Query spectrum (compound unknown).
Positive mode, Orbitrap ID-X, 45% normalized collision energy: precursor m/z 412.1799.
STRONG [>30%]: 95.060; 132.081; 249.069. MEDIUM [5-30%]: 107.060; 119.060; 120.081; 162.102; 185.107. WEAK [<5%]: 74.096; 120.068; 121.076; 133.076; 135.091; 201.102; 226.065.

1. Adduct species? [M+H]+
2. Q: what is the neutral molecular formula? C21H25N5O2S
3. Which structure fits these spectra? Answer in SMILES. Cc1ccc(-n2nc(C)c(S(=O)(=O)N3CCN(c4ccccn4)CC3)c2C)cc1
4. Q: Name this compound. 1-{[3,5-DIMETHYL-1-(4-METHYLPHENYL)-1H-PYRAZOL-4-YL]SULFONYL}-4-(PYRIDIN-2-YL)PIPERAZINE
